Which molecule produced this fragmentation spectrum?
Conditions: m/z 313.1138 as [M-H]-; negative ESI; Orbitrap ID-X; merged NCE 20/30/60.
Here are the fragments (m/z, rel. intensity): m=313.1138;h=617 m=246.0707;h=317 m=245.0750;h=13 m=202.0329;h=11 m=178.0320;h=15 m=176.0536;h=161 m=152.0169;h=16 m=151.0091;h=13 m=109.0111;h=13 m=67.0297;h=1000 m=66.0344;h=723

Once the [M-H]- adduct is accounted for, M = 313.1138 + 1.0073 = 314.1211 Da.
Mass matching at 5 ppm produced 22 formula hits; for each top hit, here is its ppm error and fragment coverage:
C13H19FN4O2S -0.6 ppm, 100%
C11H21F2N2O4P +1.2 ppm, 100%
C10H17F3N4O4 +2.8 ppm, 100%
C16H18N4OS +3.0 ppm, 100%
Candidates C16H18N4OS and C10H17F3N4O4 share identical fragment coverage; final call C16H18N4OS (+3.0 ppm, RDBE 10).
Fragments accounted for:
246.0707 C12H12N3OS-, loss of C4H5N
176.0536 C10H10NS-, loss of C6H7N3O
67.0297 C3H3N2-, loss of C13H14N2OS
66.0344 C4H4N-, loss of C12H13N3OS
Suggested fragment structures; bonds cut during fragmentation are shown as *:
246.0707 *C(CC(=O)NCCn1cccn1)c1ccsc1
176.0536 *CC(c1ccsc1)n1cccc1
67.0297 *n1cccn1
66.0344 *n1cccc1
Output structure O=C(CC(c1ccsc1)n1cccc1)NCCn1cccn1, formula C16H18N4OS.
